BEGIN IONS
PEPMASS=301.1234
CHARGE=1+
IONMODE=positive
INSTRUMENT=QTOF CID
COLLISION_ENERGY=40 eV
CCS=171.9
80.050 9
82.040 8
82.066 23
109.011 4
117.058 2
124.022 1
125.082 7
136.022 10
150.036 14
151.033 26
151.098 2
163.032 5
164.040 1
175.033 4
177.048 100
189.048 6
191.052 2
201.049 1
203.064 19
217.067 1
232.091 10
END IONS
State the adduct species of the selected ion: [M+H]+. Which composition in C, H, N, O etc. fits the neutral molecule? C14H16N6S. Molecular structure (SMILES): N1(c2nc3ccccc3s2)CCN(Cc2nc[nH]n2)CC1.
